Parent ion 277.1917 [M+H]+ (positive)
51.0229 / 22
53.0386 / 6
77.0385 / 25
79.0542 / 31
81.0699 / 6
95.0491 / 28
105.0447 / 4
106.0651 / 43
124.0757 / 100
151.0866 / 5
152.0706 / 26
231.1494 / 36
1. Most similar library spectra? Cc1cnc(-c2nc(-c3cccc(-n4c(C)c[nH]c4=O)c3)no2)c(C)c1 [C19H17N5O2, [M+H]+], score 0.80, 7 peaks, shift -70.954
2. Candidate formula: C16H24N2O2
3. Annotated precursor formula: C16H25N2O2+
4. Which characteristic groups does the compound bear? amide; pyridine
5. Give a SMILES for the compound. Cc1cnc(C(=O)NC2CCCCC2OCC)c(C)c1
6. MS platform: Orbitrap ID-X, MSn scans merged into one pseudo-MS2
7. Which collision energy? stepped or merged NCE 20/30/40/60
